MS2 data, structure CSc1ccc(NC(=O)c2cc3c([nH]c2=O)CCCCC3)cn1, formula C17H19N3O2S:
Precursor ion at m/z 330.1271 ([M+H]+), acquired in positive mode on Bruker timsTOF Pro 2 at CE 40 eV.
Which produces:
strong (>30%): 190.087 [C11H12NO2+] 141.049 [C6H9N2S+]
medium (5-30%): 126.025 [C5H6N2S+] 142.047
weak (<5%): 330.127 [C17H20N3O2S+] 312.117 [C17H18N3OS+] 282.124 [C16H16N3O2+]
CCS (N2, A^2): 183.4
